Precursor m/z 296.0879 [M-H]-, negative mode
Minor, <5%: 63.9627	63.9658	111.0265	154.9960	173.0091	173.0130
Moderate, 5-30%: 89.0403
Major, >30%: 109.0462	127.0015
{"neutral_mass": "297.0947", "formula": "C13H16FN3O2S", "fragments": "173.0091 C7H6FO2S-; 127.0015 C6H4FS-; 109.0462 C7H6F-; 63.9627 O2S-", "groups": "sulfonamide, benzene ring, pyrazole, aryl fluoride", "smiles": "Cc1nn(C)c(C)c1NS(=O)(=O)c1ccc(F)cc1C", "instrument": "Bruker timsTOF Pro 2", "collision_energy": "60 eV", "ccs": "162.8"}
